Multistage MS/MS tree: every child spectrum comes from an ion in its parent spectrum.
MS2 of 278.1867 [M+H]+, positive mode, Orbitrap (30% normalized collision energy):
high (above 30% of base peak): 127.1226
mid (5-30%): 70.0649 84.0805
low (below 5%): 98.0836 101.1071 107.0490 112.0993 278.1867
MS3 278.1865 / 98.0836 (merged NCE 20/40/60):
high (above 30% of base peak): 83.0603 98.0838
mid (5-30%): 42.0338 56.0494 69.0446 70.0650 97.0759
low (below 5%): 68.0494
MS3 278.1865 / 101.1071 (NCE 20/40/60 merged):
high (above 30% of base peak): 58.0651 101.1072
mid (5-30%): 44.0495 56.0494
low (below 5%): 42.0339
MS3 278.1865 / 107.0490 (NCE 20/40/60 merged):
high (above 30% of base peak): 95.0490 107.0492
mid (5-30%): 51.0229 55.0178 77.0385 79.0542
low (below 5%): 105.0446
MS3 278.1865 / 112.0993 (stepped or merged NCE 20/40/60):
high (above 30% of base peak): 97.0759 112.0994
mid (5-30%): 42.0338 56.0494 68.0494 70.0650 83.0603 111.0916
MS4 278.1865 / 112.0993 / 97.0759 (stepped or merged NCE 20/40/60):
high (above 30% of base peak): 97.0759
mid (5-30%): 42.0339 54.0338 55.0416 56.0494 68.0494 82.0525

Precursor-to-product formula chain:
C15H24N3O2+, minus C10H14NO2 gives C5H10N2+
C15H24N3O2+, minus C10H11NO2 gives C5H13N2+
C15H24N3O2+, minus C8H17N3O gives C7H7O+
C15H24N3O2+, minus C9H12NO2 gives C6H12N2+, minus CH3 gives C5H9N2+
1. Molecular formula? C15H23N3O2
2. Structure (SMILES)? CC(C(=O)NCc1cccc(O)c1)N1CCN(C)CC1
